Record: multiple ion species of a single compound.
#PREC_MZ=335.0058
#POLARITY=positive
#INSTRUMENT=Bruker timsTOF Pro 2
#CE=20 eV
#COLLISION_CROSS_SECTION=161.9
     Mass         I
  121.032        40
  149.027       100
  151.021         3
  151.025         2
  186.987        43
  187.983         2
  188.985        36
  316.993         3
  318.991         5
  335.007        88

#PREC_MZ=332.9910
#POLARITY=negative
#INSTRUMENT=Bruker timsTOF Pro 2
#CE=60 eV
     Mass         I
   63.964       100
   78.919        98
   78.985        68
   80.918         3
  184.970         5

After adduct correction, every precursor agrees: 333.9985 from 335.0058 as [M+H]+; 333.9983 from 332.9910 as [M-H]-.
Candidate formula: C11H15BrN2O3S. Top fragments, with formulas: from the [M+H]+ precursor, 186.987 C6H8BrN2+, 149.027 C5H9O3S+, 121.032 C4H9O2S+. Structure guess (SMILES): Cc1nc(NC(=O)CCCS(C)(=O)=O)ccc1Br. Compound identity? N-(5-bromo-6-methylpyridin-2-yl)-4-methanesulfonylbutanamide.
